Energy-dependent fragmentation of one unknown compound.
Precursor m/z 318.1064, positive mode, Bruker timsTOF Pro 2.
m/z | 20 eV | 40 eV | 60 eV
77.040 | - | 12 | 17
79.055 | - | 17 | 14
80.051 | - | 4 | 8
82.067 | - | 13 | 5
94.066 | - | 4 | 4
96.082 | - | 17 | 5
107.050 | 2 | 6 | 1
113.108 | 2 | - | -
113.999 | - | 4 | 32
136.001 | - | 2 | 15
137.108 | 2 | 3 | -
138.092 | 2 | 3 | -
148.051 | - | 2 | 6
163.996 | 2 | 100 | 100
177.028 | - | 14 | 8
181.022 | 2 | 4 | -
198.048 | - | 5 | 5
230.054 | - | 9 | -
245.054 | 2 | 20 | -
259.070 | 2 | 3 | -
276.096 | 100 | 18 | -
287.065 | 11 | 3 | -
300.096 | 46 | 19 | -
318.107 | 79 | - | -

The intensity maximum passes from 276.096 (C11H13F3N3O2+) at low energy to 163.996 (C5HF3NO2+) at high energy.
Anyone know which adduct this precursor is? [M+H]+. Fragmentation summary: 300.096 C13H13F3N3O2+, 287.065 C12H10F3N2O3+, 276.096 C11H13F3N3O2+, 245.054 C10H8F3N2O2+, 177.028 C6H4F3N2O+, 163.996 C5HF3NO2+, 136.001 C4HF3NO+, 96.082 C6H10N+. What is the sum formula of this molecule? C13H14F3N3O3. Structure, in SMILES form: C1CC2CN(C)C(=O)CC1N2C(=O)c1ncoc1C(F)(F)F.
